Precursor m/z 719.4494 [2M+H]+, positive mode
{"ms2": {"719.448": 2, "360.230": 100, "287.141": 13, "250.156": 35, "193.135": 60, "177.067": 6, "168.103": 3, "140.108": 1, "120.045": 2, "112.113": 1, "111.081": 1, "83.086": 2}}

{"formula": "C20H29N3O3", "smiles": "CCN(CC)C(=O)c1cccc(NC(=O)CNC(=O)C2CCCCC2)c1", "instrument": "Bruker timsTOF Pro 2", "collision_energy": "20/40/60 eV combined", "ccs": "275.8"}
